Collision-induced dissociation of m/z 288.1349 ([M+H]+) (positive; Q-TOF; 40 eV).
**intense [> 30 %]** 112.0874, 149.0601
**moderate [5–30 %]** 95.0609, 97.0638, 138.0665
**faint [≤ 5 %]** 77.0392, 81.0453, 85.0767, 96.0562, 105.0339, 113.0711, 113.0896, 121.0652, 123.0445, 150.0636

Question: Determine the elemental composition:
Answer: C15H17N3O3
Question: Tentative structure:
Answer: Cc1cc(NC(=O)Cc2ccc3c(c2)OCCO3)n(C)n1
Question: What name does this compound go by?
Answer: 2-(2,3-dihydro-1,4-benzodioxin-6-yl)-N-(1,3-dimethyl-1H-pyrazol-5-yl)acetamide
